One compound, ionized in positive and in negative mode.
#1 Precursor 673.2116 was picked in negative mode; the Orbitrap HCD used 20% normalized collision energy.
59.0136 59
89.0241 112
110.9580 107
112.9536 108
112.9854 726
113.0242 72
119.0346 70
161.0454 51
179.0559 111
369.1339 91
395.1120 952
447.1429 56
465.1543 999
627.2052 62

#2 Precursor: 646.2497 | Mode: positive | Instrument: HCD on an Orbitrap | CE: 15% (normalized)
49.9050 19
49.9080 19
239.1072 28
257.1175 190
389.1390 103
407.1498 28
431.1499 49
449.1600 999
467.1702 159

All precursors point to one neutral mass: 628.2134 from 673.2116 as [M+HCOO]-, 628.2159 from 646.2497 as [M+NH4]+.
FORMULA: C32H36O13
FRAGMENTS: from the [M+NH4]+ precursor, 467.1702 C26H27O8+; 449.1600 C26H25O7+; 431.1499 C26H23O6+; 389.1390 C24H21O5+
NP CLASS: Terpenoids; Monoterpenoids
SMILES: CC=C1C(OC2OC(CO)C(O)C(O)C2O)OC=C2C(=O)OCCc3ccc(O)c(c3)Oc3ccc(cc3)CCOC(=O)CC21
